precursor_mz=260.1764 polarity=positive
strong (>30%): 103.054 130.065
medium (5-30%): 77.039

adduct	[M+H]+
neutral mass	259.1685
formula	C15H21N3O
diagnostic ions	77.039 = phenyl
smiles	CCC(C)(C)NC(=O)NC(C)c1cccc(C#N)c1
instrument	Bruker timsTOF Pro 2
collision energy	40 eV
ccs	164.7
